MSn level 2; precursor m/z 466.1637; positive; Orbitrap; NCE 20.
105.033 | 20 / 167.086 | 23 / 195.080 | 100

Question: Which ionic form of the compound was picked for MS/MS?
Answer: [M+H]+
Question: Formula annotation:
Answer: C29H23NO5
Question: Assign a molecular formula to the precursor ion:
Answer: C29H24NO5+
Question: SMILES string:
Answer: O=C(OC(C(=O)c1ccccc1)c1ccccc1)c1cccc(N2C(=O)C3CC=CCC3C2=O)c1
